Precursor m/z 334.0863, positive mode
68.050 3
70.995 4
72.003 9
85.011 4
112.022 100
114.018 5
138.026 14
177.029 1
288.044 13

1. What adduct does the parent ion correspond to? [M+H]+
2. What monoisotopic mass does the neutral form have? 333.0783
3. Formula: C15H15N3O4S
4. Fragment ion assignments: 288.044 C13H10N3O3S+, 112.022 C5H6NS+
5. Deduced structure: CCOC(=O)c1c(C)oc2ncn(Cc3nc(C)cs3)c(=O)c12
6. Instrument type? Bruker timsTOF Pro 2
7. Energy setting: 40 eV
8. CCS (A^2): 173.1
